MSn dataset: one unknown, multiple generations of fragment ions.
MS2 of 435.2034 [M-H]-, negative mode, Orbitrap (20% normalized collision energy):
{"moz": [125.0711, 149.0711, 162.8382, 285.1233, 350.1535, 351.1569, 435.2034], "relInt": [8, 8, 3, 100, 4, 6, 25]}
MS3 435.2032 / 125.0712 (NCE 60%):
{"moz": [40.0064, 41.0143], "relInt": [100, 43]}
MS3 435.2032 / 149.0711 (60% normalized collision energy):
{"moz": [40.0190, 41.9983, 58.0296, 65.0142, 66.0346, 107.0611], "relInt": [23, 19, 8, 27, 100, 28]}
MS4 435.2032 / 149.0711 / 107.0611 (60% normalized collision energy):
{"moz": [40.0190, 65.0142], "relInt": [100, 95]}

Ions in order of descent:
C24H27N4O4-, minus C16H18N2O3 gives C8H9N2O-, minus C2H2O gives C6H7N2-
{"formula": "C24H28N4O4", "smiles": "CC(=O)Nc1cccc(NC(=O)C2CCC(C(=O)Nc3cccc(NC(C)=O)c3)CC2)c1"}
